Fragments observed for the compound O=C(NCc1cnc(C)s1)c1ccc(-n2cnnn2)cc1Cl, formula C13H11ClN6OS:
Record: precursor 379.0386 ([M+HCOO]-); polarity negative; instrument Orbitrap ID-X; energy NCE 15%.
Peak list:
111.986: 7% / 151.006: 25% / 333.033: 100% = C13H10ClN6OS-
